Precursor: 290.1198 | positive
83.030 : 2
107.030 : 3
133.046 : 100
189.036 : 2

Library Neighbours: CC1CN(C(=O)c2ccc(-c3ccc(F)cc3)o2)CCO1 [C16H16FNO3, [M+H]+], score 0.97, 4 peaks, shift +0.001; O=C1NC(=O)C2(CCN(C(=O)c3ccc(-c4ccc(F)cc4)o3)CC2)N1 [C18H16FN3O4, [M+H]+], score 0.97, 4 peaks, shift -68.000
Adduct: [M+H]+
Neutral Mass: 289.1114
Candidate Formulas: C10H22Cl2FN3O (+0.4 ppm), C16H16FNO3 (+3.8 ppm), C8H20FN3O5S (+6.1 ppm); 28 CHNOPSFCl formulas within 10 ppm
Formula: C16H16FNO3
Fragments: 133.046 C9H6F+
Groups: amide, alcohol, benzene ring, piperidine, furan, aryl fluoride
Smiles: c1cc(F)ccc1-c1ccc(C(=O)N2CCC(O)CC2)o1
Instrument: Bruker timsTOF Pro 2
Collision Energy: 60 eV
Ccs: 167.7
